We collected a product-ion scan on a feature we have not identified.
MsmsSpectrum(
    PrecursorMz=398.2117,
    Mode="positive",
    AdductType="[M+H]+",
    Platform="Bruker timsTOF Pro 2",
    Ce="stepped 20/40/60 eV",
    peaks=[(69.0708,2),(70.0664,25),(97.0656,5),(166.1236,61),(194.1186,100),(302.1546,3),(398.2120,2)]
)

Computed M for [M+H]+: 398.2117 - 1.0073 = 397.2044
Taking C19H31N3O4S from the 63 candidates at 10 ppm (+2.3 ppm error, RDBE 6).
Interpretation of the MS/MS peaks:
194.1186 C11H16NO2+, loss of C8H16N2O2S
166.1236 C10H16NO+, loss of C9H16N2O3S
97.0656 C6H9O+, loss of C13H23N3O3S
70.0664 C4H8N+, loss of C15H24N2O4S; pyrrolinium (proline/pyrrolidine immonium)
Annotated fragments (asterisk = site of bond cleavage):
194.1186 *C(=O)C1CCCN1C(=O)C1CCCC1
166.1236 *C1CCCN1C(=O)C1CCCC1
97.0656 *C(=O)C1CCCC1
70.0664 *C1CCCN1*
Final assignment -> 1-(1-cyclopentanecarbonylpyrrolidine-2-carbonyl)-N-cyclopentylazetidine-3-sulfonamide, C19H31N3O4S, C1CCN(C(=O)C2CCCC2)C1C(=O)N1CC(S(=O)(=O)NC2CCCC2)C1
